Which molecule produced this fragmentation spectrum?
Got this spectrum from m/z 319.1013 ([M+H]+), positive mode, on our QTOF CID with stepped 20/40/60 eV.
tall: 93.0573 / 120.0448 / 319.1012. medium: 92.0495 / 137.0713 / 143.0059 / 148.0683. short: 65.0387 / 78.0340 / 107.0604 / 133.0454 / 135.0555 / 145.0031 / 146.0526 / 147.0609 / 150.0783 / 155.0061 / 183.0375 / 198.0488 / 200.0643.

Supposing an [M+H]+ ion, M works out to 319.1013 - 1.0073 = 318.0940 Da.
formula_candidates=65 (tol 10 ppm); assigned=C17H16ClFN2O; error=+1.6 ppm; rdbe=10
Annotated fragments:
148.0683 C10H9F+, loss of C7H8ClN2O
137.0713 C7H9N2O+, loss of C10H8ClF
120.0448 C7H6NO+, loss of C10H11ClFN
93.0573 C6H7N+, loss of C11H10ClFNO
92.0495 C6H6N+, loss of C11H11ClFNO
For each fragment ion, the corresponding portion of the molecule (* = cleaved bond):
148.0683 *CC1(c2ccc(F)cc2*)CC1
137.0713 *NC(=O)Cc1cccnc1
120.0448 *C(=O)Cc1cccnc1
93.0573 *Cc1cccnc1
Spectrum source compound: O=C(Cc1cccnc1)NCC1(c2ccc(F)cc2Cl)CC1, C17H16ClFN2O.
